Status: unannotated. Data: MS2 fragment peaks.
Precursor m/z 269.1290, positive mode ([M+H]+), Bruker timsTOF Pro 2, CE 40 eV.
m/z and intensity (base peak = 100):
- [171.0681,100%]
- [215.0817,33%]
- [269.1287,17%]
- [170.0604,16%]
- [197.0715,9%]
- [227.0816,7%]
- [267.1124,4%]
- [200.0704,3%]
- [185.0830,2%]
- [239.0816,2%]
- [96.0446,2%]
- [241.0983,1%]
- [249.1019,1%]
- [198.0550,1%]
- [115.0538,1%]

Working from [M+H]+: M = 269.1290 - 1.0073 = 268.1217 Da.
Entry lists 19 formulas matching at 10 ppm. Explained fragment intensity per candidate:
C16H16N2O2 +2.0 ppm, 99%
C8H20N4O4S +4.5 ppm, 98%
C11H17ClN6 +5.2 ppm, 96%
Tie-break: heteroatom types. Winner C16H16N2O2 (+2.0 ppm, RDBE 10); runner-up C8H20N4O4S needs more element kinds.
Formulas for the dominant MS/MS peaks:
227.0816 C13H11N2O2+, loss of C3H6
215.0817 C12H11N2O2+, loss of C4H6
197.0715 C12H9N2O+, loss of C4H8O
171.0681 C11H9NO+, loss of C5H8NO
170.0604 C11H8NO+, loss of C5H9NO
The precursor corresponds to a C16H16N2O2 species with structure O=C(NCC1CC1)c1cccc(Oc2ccncc2)c1.
